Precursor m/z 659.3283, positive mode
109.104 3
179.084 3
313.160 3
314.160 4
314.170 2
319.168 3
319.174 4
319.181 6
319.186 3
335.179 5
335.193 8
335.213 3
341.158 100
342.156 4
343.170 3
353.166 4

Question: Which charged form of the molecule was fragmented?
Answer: [2M+Na]+
Question: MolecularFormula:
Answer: C16H22N4O3
Question: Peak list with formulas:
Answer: 341.158 C16H22N4NaO3+
Question: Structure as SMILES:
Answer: COC(=O)c1cn(C2CN(C(=O)C3CCC(C)=C(C)C3)C2)nn1
Question: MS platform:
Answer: Bruker timsTOF Pro 2
Question: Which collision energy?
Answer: 40 eV
Question: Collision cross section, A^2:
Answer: 254.7
